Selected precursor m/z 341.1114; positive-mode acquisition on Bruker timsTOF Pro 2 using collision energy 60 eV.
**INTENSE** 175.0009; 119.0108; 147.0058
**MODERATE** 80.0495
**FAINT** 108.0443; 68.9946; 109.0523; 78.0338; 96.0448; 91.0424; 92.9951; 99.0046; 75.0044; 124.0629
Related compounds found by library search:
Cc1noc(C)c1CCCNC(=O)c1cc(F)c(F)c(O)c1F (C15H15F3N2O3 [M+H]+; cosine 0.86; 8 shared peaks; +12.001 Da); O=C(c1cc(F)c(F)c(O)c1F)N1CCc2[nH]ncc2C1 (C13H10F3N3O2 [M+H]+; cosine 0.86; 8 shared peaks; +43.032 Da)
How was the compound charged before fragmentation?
[M+H]+
Chemical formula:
C16H15F3N2O3
Deduce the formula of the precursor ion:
C16H16F3N2O3+
Major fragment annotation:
175.0009 C7H2F3O2+; 147.0058 C6H2F3O+; 119.0108 C5H2F3+; 108.0443 C6H6NO+; 80.0495 C5H6N+
Which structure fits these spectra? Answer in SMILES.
O=C(NCc1ccnc(OCCC)c1)c1cc(F)c(F)c(O)c1F
